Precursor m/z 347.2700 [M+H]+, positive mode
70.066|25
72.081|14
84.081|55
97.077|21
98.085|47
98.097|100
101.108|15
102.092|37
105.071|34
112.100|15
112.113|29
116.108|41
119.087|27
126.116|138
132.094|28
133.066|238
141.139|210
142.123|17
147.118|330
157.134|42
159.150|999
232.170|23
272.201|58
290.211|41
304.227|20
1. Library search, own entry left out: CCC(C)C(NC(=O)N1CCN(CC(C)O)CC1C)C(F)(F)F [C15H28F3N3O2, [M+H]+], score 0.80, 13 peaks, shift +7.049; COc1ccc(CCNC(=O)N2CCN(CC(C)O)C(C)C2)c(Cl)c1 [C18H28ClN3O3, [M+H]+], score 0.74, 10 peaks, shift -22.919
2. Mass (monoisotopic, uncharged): 346.2620
3. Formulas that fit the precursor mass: C18H35FN2O3 (-1.3 ppm), C21H34N2O2 (+2.0 ppm), C20H39ClO2 (-3.3 ppm); 12 CHNOPSFCl formulas within 10 ppm
4. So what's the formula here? C21H34N2O2
5. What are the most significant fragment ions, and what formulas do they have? 159.150 C8H19N2O+; 147.118 C11H15+; 133.066 C9H9O+
6. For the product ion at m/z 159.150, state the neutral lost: C13H16O
7. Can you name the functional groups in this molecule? amide; alcohol; tertiary amine; benzene ring; piperazine
8. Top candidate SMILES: CC(O)CN1CCN(C(=O)CCc2ccc(C(C)(C)C)cc2)C(C)C1
9. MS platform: Bruker timsTOF Pro 2
10. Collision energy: 40 eV
11. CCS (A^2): 184.5
